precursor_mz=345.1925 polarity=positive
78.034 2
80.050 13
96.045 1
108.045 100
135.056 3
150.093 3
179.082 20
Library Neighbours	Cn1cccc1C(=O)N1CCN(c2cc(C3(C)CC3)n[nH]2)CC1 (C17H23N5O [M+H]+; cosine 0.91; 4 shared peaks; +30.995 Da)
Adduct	[M+H]+
Candidate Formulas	C11H24N10OS (-0.9 ppm), C18H24N4O3 (+1.1 ppm), C16H21FN8 (-6.1 ppm); 43 CHNOPSFCl formulas within 10 ppm
Formula	C18H24N4O3
Precursor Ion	C18H25N4O3+
Fragments	179.082 C9H11N2O2+; 108.045 C6H6NO+; 80.050 C5H6N+
Smiles	CC(C)Oc1ncccc1CNC(=O)c1n[nH]c2c1CC(C)OC2C
Instrument	Bruker timsTOF Pro 2
Collision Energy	40 eV
Ccs	185.3
